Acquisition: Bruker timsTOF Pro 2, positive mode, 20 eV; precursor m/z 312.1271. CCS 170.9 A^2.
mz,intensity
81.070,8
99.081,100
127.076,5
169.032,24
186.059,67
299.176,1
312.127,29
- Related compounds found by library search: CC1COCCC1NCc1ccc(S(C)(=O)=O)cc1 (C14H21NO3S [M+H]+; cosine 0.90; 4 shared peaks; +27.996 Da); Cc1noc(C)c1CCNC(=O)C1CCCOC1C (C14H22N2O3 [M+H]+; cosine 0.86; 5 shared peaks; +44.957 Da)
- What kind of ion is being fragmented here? [M+H]+
- Anyone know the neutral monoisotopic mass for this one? 311.1191
- Which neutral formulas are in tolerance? C14H19FN3O2P (-0.2 ppm), C15H21NO4S (+2.2 ppm), C12H20ClF2N3O2 (-4.5 ppm); 34 CHNOPSFCl formulas within 10 ppm
- Top-ranked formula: C15H21NO4S
- Which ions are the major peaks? 186.059 C8H12NO2S+, 169.032 C8H9O2S+, 99.081 C6H11O+
- Please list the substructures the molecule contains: amide; sulfone; benzene ring
- Which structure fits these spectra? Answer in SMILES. CC1(C(=O)NCc2cccc(S(C)(=O)=O)c2)CCOCC1
